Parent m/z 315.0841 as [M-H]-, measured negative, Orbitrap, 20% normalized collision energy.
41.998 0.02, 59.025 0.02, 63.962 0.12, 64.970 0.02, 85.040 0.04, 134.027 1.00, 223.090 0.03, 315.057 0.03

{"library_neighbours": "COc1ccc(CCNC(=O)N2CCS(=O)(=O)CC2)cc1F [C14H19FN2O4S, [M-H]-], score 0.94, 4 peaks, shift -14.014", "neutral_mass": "316.0915", "candidate_formulas": "C13H20N2O3S2 (-0.5 ppm), C15H19Cl2FN2 (+1.4 ppm), C11H20ClF2N2O2P (-1.7 ppm), C12H16N2O8 (+2.2 ppm); 32 CHNOPSFCl formulas within 5 ppm", "formula": "C13H20N2O3S2", "fragments": "134.027 C4H8NO2S-; 85.040 C3H5N2O-; 63.962 O2S-", "rdbe": "5", "groups": "sulfone; urea; thiophene", "smiles": "Cc1ccc(CC(C)NC(=O)N2CCS(=O)(=O)CC2)s1", "name": "N-[1-(5-methylthiophen-2-yl)propan-2-yl]-1,1-dioxo-1lambda6-thiomorpholine-4-carboxamide"}
